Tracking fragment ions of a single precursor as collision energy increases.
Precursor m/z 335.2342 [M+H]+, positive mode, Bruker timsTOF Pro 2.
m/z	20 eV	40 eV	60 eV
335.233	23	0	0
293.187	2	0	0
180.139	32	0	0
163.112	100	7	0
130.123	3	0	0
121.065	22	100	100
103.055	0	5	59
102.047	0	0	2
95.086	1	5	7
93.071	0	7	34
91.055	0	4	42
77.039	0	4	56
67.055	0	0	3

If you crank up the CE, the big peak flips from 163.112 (C11H15O+) to 121.065 (C8H9O+).
FORMULA: C19H30N2O3
SMILES: CC(C)Oc1ccc(CCNC(=O)NC2CCC(CO)CC2)cc1
